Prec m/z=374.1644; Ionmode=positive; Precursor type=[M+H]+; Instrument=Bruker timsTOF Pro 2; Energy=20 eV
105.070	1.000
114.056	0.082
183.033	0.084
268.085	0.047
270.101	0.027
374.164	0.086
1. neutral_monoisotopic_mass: 373.1557
2. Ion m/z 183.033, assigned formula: C8H8ClN2O+
3. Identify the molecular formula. C20H24ClN3O2
4. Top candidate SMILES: CCN(Cc1ccccc1C)c1ncc(C(=O)N2CCOCC2)cc1Cl
